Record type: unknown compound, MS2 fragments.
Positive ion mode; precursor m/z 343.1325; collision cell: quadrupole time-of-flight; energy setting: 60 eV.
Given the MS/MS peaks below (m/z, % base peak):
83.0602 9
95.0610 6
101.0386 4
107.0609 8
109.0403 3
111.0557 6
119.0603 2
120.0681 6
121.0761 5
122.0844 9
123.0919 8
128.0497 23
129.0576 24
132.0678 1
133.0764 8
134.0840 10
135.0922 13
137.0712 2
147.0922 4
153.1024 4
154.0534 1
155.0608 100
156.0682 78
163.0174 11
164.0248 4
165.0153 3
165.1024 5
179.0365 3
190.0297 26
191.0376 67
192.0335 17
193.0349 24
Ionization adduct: [M+H]+
Which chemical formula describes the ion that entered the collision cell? C18H20ClN4O+
Which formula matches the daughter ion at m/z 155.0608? C10H7N2+
Provide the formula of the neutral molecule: C18H19ClN4O
rdbe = 11
Groups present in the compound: aniline nitrogen; benzene ring; pyridine; imidazole; aryl chloride
What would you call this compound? 8-chloro-N-{[(2R,3S)-2-(1-methyl-1H-imidazol-2-yl)oxolan-3-yl]methyl}quinolin-4-amine
Proposed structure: Cn1ccnc1C1OCCC1CNc1ccnc2c(Cl)cccc12
